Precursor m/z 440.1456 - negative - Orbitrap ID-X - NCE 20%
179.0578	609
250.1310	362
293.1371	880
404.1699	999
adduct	[M+Cl]-
neutral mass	405.1761
candidate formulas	C16H31Cl2F2N3O2 (+0.1 ppm), C17H23N7O5 (+0.3 ppm), C14H32FN3O5S2 (-1.3 ppm), C22H28FNO3S (-2.9 ppm), C20H27F4NOS (+3.1 ppm); 50 CHNOPSFCl formulas within 5 ppm
formula	C17H23N7O5
class	Amino acids, peptides, and analogues
name	Taltirelin
smiles	CN1C(=O)CC(C(=O)NC(Cc2cnc[nH]2)C(=O)N2CCCC2C(N)=O)NC1=O
